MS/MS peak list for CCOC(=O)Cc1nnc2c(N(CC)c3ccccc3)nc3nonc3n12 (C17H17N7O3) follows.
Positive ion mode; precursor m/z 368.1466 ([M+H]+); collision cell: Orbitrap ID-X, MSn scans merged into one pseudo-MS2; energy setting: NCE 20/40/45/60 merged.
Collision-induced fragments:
above 30% of base peak: 170.071	210.077	368.146 [C17H18N7O3+]
5-30%: 90.034 [C6H4N+]	93.057 [C6H7N+]	95.049	104.049 [C7H6N+]	120.080 [C8H10N+]	144.055	155.060	169.051	196.062	207.066	220.062	224.093	227.068	268.094 [C12H10N7O+]	312.083 [C13H10N7O3+]	338.148	340.114 [C15H14N7O3+]
